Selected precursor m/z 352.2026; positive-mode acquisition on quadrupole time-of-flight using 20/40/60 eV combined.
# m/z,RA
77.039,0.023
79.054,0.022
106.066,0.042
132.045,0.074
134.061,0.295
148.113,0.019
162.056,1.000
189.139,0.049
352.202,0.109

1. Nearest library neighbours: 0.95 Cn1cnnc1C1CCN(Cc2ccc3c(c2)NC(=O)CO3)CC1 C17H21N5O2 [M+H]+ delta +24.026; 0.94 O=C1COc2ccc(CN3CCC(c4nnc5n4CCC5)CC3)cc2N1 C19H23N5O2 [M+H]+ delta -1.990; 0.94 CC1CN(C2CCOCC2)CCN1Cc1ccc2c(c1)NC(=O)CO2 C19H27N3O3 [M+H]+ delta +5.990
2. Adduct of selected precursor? [M+H]+
3. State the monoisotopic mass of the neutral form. 351.1947
4. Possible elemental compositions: C21H25N3O2 (+1.8 ppm), C18H29ClF3N (+3.6 ppm), C13H30ClN7S (-5.3 ppm); 33 CHNOPSFCl formulas within 10 ppm
5. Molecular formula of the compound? C21H25N3O2
6. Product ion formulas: 189.139 C12H17N2+; 162.056 C9H8NO2+; 134.061 C8H8NO+; 132.045 C8H6NO+; 106.066 C7H8N+
7. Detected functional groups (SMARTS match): lactam, tertiary amine, aniline nitrogen, benzene ring, piperazine
8. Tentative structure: C(c1ccc2c(c1)NC(=O)CO2)N1CCN(c2cc(C)ccc2C)CC1
